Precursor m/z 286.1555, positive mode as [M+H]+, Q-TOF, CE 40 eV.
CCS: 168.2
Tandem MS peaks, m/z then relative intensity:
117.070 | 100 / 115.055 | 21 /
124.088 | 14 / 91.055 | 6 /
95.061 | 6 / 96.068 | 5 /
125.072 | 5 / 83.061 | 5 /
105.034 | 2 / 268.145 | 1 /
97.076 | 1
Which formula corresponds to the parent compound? C16H19N3O2. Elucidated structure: Cn1nccc1C(CO)NC(=O)C1Cc2ccccc2C1. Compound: N-[2-hydroxy-1-(1-methyl-1H-pyrazol-5-yl)ethyl]-2,3-dihydro-1H-indene-2-carboxamide.
